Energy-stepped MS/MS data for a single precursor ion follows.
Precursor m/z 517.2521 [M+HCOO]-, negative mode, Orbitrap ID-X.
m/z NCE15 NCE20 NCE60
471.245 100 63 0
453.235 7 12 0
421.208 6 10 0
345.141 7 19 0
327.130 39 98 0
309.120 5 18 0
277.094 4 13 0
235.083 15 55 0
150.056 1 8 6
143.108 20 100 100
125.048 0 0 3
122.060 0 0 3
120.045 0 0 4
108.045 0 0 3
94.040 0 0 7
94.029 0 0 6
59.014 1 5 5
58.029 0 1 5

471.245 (C21H35N4O8-) rules the low-energy spectrum, and 143.108 (C8H15O2-) rules the high-energy one.
Product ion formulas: 471.245 C21H35N4O8-, 453.235 C21H33N4O7-, 345.141 C13H21N4O7-, 327.130 C13H19N4O6-, 277.094 C12H13N4O4-, 235.083 C10H11N4O3-, 143.108 C8H15O2-. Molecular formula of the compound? C21H36N4O8. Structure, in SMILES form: NC(N)=NC1C=C(C(=O)O)OC(C(OC)C(O)COC(=O)CCCCCCC)C1NC(C)=O. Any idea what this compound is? Laninamivir octanoate.
